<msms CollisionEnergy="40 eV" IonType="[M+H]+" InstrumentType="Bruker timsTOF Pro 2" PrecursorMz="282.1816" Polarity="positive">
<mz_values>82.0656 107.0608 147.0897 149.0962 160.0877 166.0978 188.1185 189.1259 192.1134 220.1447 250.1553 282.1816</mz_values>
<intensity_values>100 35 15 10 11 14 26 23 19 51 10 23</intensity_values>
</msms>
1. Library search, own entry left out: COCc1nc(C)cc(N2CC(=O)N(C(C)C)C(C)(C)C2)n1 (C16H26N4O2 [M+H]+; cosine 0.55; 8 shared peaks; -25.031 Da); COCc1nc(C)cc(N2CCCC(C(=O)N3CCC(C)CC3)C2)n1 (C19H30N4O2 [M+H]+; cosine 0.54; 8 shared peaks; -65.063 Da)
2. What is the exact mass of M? 281.1739
3. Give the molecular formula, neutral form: C14H23N3O3
4. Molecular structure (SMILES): COCc1nc(C)cc(N2CCCC(OCCO)C2)n1
